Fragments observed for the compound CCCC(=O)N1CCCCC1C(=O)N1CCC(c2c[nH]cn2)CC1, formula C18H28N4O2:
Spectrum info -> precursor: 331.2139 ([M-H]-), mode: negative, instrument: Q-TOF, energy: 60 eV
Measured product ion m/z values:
Tall (>30%): 106.0537 [C6H6N2-], 121.0763 [C7H9N2-], 150.1031 [C8H12N3-]
Medium (5-30%): 93.0458 [C5H5N2-], 119.0612 [C7H7N2-], 127.0873 [C6H11N2O-], 148.0880 [C8H10N3-]
Short (<5%): 133.0761 [C8H9N2-], 180.1024 [C10H14NO2-]
Ion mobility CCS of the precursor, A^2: 188.7
